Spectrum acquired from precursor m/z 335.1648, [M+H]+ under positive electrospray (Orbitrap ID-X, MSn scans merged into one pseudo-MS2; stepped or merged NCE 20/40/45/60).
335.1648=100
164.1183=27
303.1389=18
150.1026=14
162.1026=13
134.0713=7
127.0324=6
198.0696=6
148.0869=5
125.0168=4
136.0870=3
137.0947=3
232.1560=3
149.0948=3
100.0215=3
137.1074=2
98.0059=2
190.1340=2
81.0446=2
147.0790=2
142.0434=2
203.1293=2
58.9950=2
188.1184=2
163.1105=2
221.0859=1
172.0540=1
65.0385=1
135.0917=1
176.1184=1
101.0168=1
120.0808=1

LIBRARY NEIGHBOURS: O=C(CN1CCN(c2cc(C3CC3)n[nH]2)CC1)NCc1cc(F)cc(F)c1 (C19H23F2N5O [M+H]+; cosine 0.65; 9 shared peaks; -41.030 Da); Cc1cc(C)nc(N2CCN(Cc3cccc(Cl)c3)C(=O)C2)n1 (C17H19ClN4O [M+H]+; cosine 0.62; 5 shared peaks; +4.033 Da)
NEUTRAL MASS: 334.1576
FORMULA: C15H22N6OS
PRECURSOR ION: C15H23N6OS+
FRAGMENTS: 303.1389 C14H19N6S+, 198.0696 C8H12N3OS+, 164.1183 C9H14N3+, 162.1026 C9H12N3+, 150.1026 C8H12N3+, 148.0869 C8H10N3+, 134.0713 C7H8N3+, 125.0168 C5H5N2S+
NAME: 5-ethyl-4-{4-[3-(methoxymethyl)-1,2,4-thiadiazol-5-yl]piperazin-1-yl}-6-methylpyrimidine
SMILES: CCc1c(C)ncnc1N1CCN(c2nc(COC)ns2)CC1
